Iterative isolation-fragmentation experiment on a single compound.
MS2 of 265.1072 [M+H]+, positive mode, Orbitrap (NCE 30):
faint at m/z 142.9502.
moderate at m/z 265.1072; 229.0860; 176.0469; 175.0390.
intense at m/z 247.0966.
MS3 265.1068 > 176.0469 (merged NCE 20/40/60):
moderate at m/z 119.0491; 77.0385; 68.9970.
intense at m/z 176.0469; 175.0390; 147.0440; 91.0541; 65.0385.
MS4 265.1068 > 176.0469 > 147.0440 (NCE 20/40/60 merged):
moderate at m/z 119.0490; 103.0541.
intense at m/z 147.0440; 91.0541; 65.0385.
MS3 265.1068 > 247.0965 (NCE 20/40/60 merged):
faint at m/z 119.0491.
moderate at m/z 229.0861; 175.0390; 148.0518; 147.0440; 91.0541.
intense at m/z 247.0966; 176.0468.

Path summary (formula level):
C14H17O5+ -(C4H9O2)-> C10H8O3+ -(CHO)-> C9H7O2+
C14H17O5+ -(H2O)-> C14H15O4+
Molecular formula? C14H16O5
Where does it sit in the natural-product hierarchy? Shikimates and Phenylpropanoids / Coumarins / Simple coumarins
Resolved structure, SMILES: CC(C)(O)C(O)Cc1cc2ccc(=O)oc2cc1O
Identify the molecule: (+)-Peusedanol
